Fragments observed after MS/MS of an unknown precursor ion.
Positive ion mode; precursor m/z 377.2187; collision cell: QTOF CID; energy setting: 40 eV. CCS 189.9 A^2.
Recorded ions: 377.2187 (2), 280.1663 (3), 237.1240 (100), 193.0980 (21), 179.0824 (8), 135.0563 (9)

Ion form [M+H]+; neutral M computed as 377.2187 - 1.0073 = 376.2114.
Elemental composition C19H28N4O4 (+1.0 ppm, RDBE 8), picked from 43 formulas within 10 ppm.
Identify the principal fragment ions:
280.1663 C14H22N3O3+, loss of C5H7NO
237.1240 C12H17N2O3+, loss of C7H12N2O
193.0980 C10H13N2O2+, loss of C9H16N2O2
179.0824 C9H11N2O2+, loss of C10H18N2O2
135.0563 C7H7N2O+, loss of C12H22N2O3
Compound: COCCn1nc(C(=O)N2CCN(C3CC3)C(=O)C2)c2c1C(C)OC(C)C2; Formula: C19H28N4O4
